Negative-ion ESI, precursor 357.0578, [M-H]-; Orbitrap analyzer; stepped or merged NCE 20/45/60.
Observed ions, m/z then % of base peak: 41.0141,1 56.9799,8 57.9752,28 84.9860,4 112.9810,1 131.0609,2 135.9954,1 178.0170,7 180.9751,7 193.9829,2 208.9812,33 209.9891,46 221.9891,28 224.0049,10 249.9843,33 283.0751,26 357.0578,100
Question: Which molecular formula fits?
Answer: C17H15ClN4OS
Question: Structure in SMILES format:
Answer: Cc1ccccc1NC(=O)CSc1n[nH]c(-c2ccc(Cl)cc2)n1
Question: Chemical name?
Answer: 2-{[3-(4-chlorophenyl)-1H-1,2,4-triazol-5-yl]sulfanyl}-N-(2-methylphenyl)acetamide
